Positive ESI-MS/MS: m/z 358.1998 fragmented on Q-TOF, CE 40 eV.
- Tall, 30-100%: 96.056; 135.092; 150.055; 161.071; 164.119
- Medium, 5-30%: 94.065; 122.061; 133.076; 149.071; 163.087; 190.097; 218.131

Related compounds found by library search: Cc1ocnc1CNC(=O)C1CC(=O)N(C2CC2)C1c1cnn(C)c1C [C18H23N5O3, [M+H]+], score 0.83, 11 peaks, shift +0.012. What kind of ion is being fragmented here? [M+H]+. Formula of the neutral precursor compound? C17H23N7O2. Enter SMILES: n1(C)ncc(C2C(C(=O)NCc3ncn(C)n3)CC(=O)N2C2CC2)c1C.
